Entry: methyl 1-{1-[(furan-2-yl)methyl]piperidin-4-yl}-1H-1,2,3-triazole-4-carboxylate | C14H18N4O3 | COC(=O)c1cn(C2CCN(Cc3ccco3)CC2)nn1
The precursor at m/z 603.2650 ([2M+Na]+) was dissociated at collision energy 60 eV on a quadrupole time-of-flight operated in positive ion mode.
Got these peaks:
tall (above 30% of base peak): 81.0336 [C5H5O+],164.1079 [C10H14NO+]. short (below 5%): 121.0632,149.0461,162.0527,187.0949 [C8H12N4Na+].
Ion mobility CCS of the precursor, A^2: 264.4
